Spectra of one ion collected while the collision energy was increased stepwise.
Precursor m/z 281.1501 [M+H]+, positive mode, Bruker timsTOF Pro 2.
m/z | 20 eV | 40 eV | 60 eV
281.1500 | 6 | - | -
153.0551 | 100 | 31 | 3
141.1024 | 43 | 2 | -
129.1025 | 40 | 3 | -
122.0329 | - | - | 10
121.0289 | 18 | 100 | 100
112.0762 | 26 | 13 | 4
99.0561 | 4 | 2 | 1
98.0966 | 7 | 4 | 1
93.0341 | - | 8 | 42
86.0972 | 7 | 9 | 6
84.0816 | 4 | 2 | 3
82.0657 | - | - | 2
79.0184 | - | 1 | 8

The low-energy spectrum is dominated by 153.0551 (C8H9O3+), the high-energy spectrum by 121.0289 (C7H5O2+).
formula: C14H20N2O4
smiles: O=C(OC)c1cc(CNC(=O)N(C)CC(=C)C)oc1C
name: methyl 2-methyl-5-({[methyl(2-methylprop-2-en-1-yl)carbamoyl]amino}methyl)furan-3-carboxylate
